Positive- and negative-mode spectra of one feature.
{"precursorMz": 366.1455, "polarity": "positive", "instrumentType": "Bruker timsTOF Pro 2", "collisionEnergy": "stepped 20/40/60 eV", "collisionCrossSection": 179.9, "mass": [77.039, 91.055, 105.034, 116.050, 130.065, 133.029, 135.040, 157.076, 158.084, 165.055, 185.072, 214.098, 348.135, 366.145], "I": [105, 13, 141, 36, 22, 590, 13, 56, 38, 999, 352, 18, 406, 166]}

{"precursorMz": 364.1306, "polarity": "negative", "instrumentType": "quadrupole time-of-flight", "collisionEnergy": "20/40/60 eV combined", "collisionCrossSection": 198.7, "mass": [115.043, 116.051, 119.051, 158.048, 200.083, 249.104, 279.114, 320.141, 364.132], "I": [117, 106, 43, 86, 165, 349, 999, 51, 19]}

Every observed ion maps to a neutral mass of 365.1382 from 366.1455 as [M+H]+; 365.1379 from 364.1306 as [M-H]-.
Composition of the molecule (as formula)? C20H19N3O4. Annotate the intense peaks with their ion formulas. from the [M-H]- precursor, 320.141 C19H18N3O2-, 200.083 C11H10N3O-, 119.051 C8H7O-, 116.051 C8H6N-, 115.043 C8H5N-. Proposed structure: COc1ccc(CNC(=O)c2ccc(-n3nccc3C)cc2)cc1C(=O)O.
